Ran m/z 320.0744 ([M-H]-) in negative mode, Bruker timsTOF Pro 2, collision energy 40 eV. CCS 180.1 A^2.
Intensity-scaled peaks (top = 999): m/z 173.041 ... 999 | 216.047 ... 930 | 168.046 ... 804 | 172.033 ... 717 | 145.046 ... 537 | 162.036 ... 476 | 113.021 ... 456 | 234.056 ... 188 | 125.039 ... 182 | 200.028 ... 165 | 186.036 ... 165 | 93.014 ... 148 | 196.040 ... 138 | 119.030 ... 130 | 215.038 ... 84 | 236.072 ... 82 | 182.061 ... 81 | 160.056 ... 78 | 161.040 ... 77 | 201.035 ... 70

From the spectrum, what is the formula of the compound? C16H13F2NO4
Structure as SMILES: O=C(O)c1coc(C(=O)N(Cc2c(F)cccc2F)C2CC2)c1
